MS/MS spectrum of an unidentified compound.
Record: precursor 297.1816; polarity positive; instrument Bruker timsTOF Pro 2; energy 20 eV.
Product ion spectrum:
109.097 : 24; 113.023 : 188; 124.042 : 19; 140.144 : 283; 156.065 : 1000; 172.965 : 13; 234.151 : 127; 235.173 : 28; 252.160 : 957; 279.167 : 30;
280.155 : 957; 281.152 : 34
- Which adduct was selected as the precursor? [M+H]+
- What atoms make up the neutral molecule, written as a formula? C15H24N2O4
- Structure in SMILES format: NC(=O)CN(CCC1CCCCC1)C(=O)C1CC1C(=O)O
